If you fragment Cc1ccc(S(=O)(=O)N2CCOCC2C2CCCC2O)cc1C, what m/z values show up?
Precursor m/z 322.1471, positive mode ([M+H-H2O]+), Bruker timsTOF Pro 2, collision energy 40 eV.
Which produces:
[77.038, 0.11] [79.055, 0.05] [91.055, 0.05] [103.054, 0.16] [105.070, 1.00] [110.098, 0.09] [122.097, 0.05] [152.107, 0.11] [153.037, 0.14] [153.116, 0.07] [169.033, 0.16]
CCS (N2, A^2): 174.5
